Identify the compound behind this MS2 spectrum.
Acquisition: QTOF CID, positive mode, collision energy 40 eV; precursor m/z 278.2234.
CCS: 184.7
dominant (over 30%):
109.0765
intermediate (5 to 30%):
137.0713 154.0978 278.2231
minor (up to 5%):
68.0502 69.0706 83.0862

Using [M+H]+, the arithmetic 278.2234 - 1.0073 gives 277.2161 Da for M.
6 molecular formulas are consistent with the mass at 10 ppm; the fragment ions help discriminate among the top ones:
C13H28FN3O2 -1.6 ppm, 4%
C16H27N3O +2.6 ppm, 99%
C9H24FN9 +8.1 ppm, 4%
Consensus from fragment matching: C16H27N3O (+2.6 ppm error, RDBE 5).
Main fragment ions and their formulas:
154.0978 C7H12N3O+, loss of C9H16
137.0713 C7H9N2O+, loss of C9H19N
109.0765 C6H9N2+, loss of C10H19NO
83.0862 C6H11+, loss of C10H17N3O
Annotation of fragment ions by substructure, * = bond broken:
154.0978 *NC(=O)Cc1c(C)n[nH]c1C
137.0713 *C(=O)Cc1c(C)n[nH]c1C
109.0765 *Cc1c(C)n[nH]c1C
Record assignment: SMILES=CCCC1CCC(NC(=O)Cc2c(C)n[nH]c2C)CC1; formula=C16H27N3O
